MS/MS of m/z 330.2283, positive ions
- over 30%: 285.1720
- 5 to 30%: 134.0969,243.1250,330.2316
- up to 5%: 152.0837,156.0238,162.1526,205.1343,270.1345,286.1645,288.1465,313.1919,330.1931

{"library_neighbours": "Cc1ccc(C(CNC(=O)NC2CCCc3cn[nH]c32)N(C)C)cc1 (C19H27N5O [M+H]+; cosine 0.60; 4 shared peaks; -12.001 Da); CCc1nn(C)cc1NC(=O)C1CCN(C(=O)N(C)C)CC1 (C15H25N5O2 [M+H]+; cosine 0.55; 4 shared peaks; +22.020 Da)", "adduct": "[M+H]+", "neutral_mass": "329.2216", "formula": "C18H27N5O", "fragments": "285.1720 C16H21N4O+, 243.1250 C13H15N4O+, 134.0969 C9H12N+", "neutral_losses": "C2H7N (dimethylamine or ethylamine) to 285.1720", "rdbe": "8", "smiles": "Cc1ccc(C(CNC(=O)Cc2nncn2C(C)C)N(C)C)cc1", "instrument": "Bruker timsTOF Pro 2", "collision_energy": "20 eV", "ccs": "180.9"}
